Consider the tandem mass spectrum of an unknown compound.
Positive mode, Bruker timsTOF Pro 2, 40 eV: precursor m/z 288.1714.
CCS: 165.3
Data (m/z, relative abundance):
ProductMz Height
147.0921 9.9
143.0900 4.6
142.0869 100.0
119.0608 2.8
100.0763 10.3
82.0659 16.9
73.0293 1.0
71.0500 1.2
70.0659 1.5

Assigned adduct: [M+H-H2O]+. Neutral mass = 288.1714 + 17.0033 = 305.1747 Da.
Q: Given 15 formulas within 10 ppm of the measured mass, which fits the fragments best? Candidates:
C9H23N9OS +0.2 ppm, 92%
C13H24FN3O4 -1.3 ppm, 88%
C16H23N3O3 +2.4 ppm, 97%
C14H28NO4P -3.0 ppm, 88%
C13H27N3O3S -8.6 ppm, 91%
The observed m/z 71.0500 matches C4H7O+, which is contained in C16H23N3O3 and absent from C9H23N9OS.
Most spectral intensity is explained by C16H23N3O3; it sits at +2.4 ppm with RDBE 7.
How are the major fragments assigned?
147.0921 C9H11N2+, loss of C7H11NO2
142.0869 C7H12NO2+, loss of C9H10N2
100.0763 C5H10NO+, loss of C11H12N2O
82.0659 C5H8N+, loss of C11H14N2O2
Best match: COCC(=O)N1CCN(C(=O)C(C)(C)c2ccccn2)CC1 [C16H23N3O3]
